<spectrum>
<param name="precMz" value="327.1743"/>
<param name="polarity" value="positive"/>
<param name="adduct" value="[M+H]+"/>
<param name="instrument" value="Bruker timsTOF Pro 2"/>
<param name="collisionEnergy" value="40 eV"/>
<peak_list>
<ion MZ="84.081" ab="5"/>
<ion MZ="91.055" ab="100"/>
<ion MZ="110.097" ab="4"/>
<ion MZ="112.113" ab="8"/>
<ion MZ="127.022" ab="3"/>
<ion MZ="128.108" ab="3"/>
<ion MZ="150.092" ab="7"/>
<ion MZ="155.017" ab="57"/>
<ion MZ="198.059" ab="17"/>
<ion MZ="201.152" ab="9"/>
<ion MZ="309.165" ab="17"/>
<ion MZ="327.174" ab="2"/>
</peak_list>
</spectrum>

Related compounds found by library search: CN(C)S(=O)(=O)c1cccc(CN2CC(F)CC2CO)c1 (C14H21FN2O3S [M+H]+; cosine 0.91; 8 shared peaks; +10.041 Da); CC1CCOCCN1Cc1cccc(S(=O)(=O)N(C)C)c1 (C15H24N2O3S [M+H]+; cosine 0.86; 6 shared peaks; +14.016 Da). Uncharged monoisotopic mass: 326.1664. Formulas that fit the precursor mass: C9H26N8OS2 (-0.2 ppm), C13H27FN2O4S (-1.6 ppm), C16H26N2O3S (+1.9 ppm), C13H28Cl2N4O (+9.2 ppm); 38 CHNOPSFCl formulas within 10 ppm. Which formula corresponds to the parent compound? C16H26N2O3S. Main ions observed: 309.165 C16H25N2O2S+; 201.152 C14H19N+; 198.059 C9H12NO2S+; 155.017 C7H7O2S+; 91.055 C7H7+. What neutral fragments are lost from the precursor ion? H2O (water) to 309.165. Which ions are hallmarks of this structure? 91.055 = benzyl/tropylium; 84.081 = tetrahydropyridinium (piperidine type). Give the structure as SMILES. CC(O)C1CCCCN1Cc1cccc(S(=O)(=O)N(C)C)c1.
